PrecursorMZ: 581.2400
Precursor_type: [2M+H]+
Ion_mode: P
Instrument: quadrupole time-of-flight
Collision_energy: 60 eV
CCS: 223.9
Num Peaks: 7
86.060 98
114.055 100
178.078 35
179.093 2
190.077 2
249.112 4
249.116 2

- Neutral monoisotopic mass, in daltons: 290.1179
- Determine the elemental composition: C14H15FN4O2
- Compound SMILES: Fc1cc(NC(=O)CN(C)C(C)=O)ccc1-n1cccn1
